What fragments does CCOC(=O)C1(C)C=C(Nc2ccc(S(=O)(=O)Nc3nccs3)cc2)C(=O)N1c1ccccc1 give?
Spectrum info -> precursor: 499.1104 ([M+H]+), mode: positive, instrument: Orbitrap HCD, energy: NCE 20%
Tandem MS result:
{"productMz": [244.0968, 262.1098, 263.1170, 291.1125, 294.0985, 335.1392, 337.1548, 351.1341, 367.1289, 399.1015, 417.1119, 499.1114],
 "ab": [8, 45, 5, 7, 8, 81, 100, 30, 9, 48, 26, 69]}
